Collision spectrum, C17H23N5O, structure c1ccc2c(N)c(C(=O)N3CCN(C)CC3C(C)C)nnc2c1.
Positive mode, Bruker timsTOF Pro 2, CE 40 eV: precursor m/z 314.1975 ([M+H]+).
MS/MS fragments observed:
[90.034,4.6];
[116.050,9.1];
[117.045,66.5];
[143.155,16.4] "C8H19N2+";
[144.054,16.6];
[146.072,12.5] "C8H8N3+";
[171.067,11.5] "C9H7N4+";
[172.051,100.0] "C9H6N3O+";
[215.094,36.0] "C11H11N4O+";
[229.109,18.3] "C12H13N4O+";
[254.128,5.2] "C15H16N3O+";
[314.199,8.8] "C17H24N5O+"
CCS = 175.3
